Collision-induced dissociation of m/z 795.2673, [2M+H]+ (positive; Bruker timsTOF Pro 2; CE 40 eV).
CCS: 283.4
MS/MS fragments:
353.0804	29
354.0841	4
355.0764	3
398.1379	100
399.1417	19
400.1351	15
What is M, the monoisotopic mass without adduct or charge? 397.1306. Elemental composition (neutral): C20H20ClN5O2.
